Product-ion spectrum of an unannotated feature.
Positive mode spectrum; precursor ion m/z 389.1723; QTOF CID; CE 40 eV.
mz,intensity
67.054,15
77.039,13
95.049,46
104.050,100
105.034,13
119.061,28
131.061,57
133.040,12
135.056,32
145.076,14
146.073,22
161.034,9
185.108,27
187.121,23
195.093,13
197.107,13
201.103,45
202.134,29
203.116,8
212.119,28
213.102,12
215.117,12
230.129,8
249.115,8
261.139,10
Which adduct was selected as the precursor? [M+H]+
Formula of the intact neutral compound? C21H20N6O2
Resolved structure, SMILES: O=C(Cn1nnc(-c2ccccc2)n1)N1c2ccccc2NC(=O)C12CCCC2
